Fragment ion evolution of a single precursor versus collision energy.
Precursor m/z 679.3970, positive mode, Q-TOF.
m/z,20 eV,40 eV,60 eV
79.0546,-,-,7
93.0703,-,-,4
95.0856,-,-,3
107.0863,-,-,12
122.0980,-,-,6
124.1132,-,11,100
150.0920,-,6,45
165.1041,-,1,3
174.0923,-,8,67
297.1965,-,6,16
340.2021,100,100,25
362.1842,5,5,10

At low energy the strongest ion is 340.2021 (C20H26N3O2+), but at high energy 124.1132 (C8H14N+) outgrows it.
{"adduct": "[2M+H]+", "fragments": "340.2021 C20H26N3O2+, 297.1965 C19H25N2O+, 174.0923 C11H12NO+, 150.0920 C9H12NO+, 124.1132 C8H14N+, 107.0863 C8H11+", "formula": "C20H25N3O2", "smiles": "O=C(NCc1cccc(N2CCCC2=O)c1)N1CC2CC=CCC2C1", "name": "N-{[3-(2-oxopyrrolidin-1-yl)phenyl]methyl}-2,3,3a,4,7,7a-hexahydro-1H-isoindole-2-carboxamide"}
